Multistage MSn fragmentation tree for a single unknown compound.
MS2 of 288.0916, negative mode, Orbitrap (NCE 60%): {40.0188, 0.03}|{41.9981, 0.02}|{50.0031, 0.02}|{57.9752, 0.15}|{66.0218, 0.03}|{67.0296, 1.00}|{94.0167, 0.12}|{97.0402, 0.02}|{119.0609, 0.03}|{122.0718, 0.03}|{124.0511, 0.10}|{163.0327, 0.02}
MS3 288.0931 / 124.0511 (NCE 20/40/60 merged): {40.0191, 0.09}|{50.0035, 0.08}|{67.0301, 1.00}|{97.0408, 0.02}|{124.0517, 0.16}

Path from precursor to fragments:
C13H14N5OS-, minus C8H8N2S gives C5H6N3O-
{"adduct": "[M-H]-", "formula": "C13H15N5OS", "smiles": "c1[nH]ncc1C(=O)N(C)Cc1c(C)nc2sc(C)cn12"}
